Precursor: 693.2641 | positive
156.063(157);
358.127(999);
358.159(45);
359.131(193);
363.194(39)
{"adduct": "[2M+Na]+", "neutral_mass": "335.1369", "formula": "C17H21NO6", "precursor_ion": "C34H42N2NaO12+", "fragments": "156.063 C5H11NNaO3+", "smiles": "COCCN(CC(=O)O)C(=O)C1CC1c1ccc2c(c1)OCCO2", "instrument": "Bruker timsTOF Pro 2", "collision_energy": "40 eV", "ccs": "293.3"}
